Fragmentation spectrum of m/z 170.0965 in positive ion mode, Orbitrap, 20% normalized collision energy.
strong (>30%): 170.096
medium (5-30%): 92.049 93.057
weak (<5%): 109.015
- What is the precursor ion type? [M+H]+
- So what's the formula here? C12H11N
- What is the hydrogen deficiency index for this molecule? 8
- What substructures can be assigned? aniline nitrogen, benzene ring
- Library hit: Diphenylamine
- Best-matching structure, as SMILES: c1ccc(Nc2ccccc2)cc1
